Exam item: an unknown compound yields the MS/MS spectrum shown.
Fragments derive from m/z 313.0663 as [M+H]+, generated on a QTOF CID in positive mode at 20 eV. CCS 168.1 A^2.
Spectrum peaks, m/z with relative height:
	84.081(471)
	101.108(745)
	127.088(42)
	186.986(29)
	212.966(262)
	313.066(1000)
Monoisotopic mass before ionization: 312.0586. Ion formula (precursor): C12H18BrN4O+. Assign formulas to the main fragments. 212.966 C7H6BrN2O+; 127.088 C6H11N2O+; 101.108 C5H13N2+; 84.081 C5H10N+. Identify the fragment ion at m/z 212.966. C7H6BrN2O+. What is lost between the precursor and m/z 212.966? C5H12N2. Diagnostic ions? 84.081 = tetrahydropyridinium (piperidine type). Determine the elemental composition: C12H17BrN4O. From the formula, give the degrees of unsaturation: 6. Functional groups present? secondary amine, urea, pyridine, piperidine, aryl bromide. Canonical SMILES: C1CNCC(NC(=O)Nc2cc(Br)cnc2C)C1. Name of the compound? 3-(5-bromo-2-methylpyridin-3-yl)-1-[(3S)-piperidin-3-yl]urea.
